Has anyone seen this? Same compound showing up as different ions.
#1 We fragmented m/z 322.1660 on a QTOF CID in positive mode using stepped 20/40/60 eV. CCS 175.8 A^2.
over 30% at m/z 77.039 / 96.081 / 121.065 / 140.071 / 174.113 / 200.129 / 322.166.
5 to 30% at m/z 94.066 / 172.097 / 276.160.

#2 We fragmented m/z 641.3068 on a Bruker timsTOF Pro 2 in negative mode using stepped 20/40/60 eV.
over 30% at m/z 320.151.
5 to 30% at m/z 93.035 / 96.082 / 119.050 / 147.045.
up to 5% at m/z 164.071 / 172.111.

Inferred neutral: 321.1587 from 322.1660 as [M+H]+, 321.1570 from 641.3068 as [2M-H]-
1. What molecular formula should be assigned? C17H23NO5
2. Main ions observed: from the [M+H]+ precursor, 174.113 C8H16NO3+; 140.071 C7H10NO2+; 121.065 C8H9O+; 96.081 C6H10N+; 77.039 C6H5+
3. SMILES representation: COCC1(C(=O)O)CCN(C(=O)C(C)Oc2ccccc2)CC1
